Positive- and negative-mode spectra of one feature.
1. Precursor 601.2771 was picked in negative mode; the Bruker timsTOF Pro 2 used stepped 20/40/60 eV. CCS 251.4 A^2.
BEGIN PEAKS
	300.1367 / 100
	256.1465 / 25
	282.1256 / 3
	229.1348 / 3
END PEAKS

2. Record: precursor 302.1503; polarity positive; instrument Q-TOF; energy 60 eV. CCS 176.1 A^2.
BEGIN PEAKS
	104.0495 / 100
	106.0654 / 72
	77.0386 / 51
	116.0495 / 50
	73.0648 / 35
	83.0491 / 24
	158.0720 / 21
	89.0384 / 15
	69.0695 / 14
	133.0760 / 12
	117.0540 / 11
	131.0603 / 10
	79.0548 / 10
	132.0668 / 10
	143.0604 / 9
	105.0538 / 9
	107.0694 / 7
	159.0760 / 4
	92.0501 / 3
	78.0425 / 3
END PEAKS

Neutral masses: 301.1422 from 601.2771 as [2M-H]-; 301.1430 from 302.1503 as [M+H]+.
Proposed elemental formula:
C16H19N3O3
Annotate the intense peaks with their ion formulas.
from the [2M-H]- precursor, 300.1367 C16H18N3O3-; 256.1465 C15H18N3O-
Structure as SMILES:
CC(C)(CC(=O)O)CC(=O)Nc1cnn(-c2ccccc2)c1
